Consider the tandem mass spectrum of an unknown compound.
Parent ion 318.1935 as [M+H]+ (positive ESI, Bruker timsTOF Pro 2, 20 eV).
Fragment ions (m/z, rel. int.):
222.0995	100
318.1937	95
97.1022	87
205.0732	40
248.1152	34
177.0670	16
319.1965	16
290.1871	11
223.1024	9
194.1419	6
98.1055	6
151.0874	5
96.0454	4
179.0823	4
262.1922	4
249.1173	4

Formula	C16H23N5O2
Smiles	C(c1cc(C)no1)n1nnc(C(=O)N2C(C)CCC2(C)C)c1C
